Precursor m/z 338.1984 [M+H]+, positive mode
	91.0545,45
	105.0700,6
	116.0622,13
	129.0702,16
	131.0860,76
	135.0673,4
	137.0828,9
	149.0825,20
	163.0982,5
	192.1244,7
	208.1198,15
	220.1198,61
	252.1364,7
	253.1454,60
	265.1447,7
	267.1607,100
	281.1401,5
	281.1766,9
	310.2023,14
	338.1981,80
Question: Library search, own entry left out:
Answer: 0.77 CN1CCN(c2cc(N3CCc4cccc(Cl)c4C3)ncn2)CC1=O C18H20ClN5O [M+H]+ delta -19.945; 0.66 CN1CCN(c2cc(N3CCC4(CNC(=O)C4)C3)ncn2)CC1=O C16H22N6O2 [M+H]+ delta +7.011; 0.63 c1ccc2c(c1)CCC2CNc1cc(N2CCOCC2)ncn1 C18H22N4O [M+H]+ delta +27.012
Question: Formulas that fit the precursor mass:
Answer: C19H23N5O (+2.6 ppm), C18H28ClN3O (-2.9 ppm), C19H31NS2 (+3.9 ppm), C13H28ClN5O3 (+9.1 ppm); 22 CHNOPSFCl formulas within 10 ppm
Question: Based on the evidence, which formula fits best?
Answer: C19H23N5O
Question: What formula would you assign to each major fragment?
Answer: 267.1607 C16H19N4+, 253.1454 C15H17N4+, 220.1198 C10H14N5O+, 208.1198 C9H14N5O+, 149.0825 C7H9N4+, 131.0860 C10H11+, 129.0702 C10H9+, 91.0545 C7H7+
Question: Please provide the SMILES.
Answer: CC1c2ccccc2CCN1c1cc(N2CCN(C)C(=O)C2)ncn1
Question: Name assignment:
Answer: 1-methyl-4-[6-(1-methyl-1,2,3,4-tetrahydroisoquinolin-2-yl)pyrimidin-4-yl]piperazin-2-one
Question: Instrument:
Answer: Bruker timsTOF Pro 2
Question: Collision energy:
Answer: 40 eV
Question: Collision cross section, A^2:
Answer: 189.0
